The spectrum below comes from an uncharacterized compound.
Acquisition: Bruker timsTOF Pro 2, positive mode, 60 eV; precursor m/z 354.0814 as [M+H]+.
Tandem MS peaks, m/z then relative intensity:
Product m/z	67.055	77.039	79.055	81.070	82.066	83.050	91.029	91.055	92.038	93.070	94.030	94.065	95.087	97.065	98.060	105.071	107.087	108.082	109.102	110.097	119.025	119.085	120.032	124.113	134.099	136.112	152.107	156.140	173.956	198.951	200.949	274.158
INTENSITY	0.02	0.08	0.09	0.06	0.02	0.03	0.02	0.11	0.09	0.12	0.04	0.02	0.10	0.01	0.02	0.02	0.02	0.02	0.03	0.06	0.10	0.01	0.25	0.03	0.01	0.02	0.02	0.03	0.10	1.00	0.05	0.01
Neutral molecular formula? C15H20BrN3O2
Propose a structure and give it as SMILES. O=C(Nc1ccncc1Br)N1CCC(C2CCOCC2)C1
